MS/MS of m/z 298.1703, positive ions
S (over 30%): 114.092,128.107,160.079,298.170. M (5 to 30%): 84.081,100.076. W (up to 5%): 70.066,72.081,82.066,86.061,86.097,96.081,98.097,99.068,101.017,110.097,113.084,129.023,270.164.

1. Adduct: [M+H]+
2. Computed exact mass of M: 297.1623
3. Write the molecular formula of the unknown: C13H23N5OS
4. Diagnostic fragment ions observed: 100.076 = methylene-morpholinium
5. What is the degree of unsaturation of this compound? 5
6. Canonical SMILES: c1(SCCN2CCOC(C)C2)nnnn1C1CCCC1
7. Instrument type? Bruker timsTOF Pro 2
8. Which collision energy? 20/40/60 eV combined
9. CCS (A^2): 170.5
